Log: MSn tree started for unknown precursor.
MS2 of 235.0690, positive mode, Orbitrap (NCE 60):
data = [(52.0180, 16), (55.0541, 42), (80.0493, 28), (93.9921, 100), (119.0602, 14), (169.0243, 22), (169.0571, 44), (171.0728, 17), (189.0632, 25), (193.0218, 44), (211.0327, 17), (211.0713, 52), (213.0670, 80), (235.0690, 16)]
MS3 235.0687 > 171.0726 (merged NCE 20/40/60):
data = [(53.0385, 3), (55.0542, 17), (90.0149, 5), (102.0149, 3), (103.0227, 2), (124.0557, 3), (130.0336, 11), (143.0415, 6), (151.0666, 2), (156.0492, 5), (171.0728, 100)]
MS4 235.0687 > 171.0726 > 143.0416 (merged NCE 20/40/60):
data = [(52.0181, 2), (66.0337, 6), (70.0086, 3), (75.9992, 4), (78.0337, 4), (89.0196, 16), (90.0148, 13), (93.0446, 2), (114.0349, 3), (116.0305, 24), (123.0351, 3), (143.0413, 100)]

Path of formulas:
C9H10F3N2O2+ -(CHFO2)-> C8H9F2N2+ -(C2H4)-> C6H5F2N2+
{"adduct": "[M+H]+", "formula": "C9H9F3N2O2", "smiles": "O=C(O)c1c(C(F)(F)F)nc2n1CCCC2", "name": "2-(trifluoromethyl)-5H,6H,7H,8H-imidazo[1,2-a]pyridine-3-carboxylic acid"}
